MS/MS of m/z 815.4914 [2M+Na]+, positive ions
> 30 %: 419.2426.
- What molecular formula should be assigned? C23H32N4O2
- Which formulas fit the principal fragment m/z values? 419.2426 C23H32N4NaO2+
- Instrument: Bruker timsTOF Pro 2
- Collision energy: stepped 20/40/60 eV
- CCS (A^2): 274.6
